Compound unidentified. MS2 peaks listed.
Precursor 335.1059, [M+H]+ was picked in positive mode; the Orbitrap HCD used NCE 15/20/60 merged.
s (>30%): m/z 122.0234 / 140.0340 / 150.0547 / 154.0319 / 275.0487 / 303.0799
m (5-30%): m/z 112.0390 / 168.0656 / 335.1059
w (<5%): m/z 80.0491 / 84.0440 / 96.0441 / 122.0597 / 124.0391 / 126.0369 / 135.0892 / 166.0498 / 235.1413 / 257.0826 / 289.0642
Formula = C16H18N2O4S
Smiles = CCOc1ncccc1C(=O)Nc1sc(C)c(C)c1C(=O)OC
